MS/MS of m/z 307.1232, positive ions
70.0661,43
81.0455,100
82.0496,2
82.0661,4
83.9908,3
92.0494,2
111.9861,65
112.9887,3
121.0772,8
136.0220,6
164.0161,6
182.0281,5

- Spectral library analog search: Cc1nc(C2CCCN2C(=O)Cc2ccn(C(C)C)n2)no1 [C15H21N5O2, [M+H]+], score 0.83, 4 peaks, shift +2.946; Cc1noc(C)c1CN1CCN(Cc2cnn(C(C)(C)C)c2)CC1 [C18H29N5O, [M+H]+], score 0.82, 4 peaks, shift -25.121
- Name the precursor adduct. [M+H]+
- Formula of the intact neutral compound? C14H18N4O2S
- Structural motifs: ester; tertiary amine; pyrrolidine; imidazole; thiazole
- Best-matching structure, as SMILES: CCOC(=O)c1csc(C2CCCN2Cc2ncc[nH]2)n1
- MS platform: Bruker timsTOF Pro 2
- Collision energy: 60 eV
- CCS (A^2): 168.7
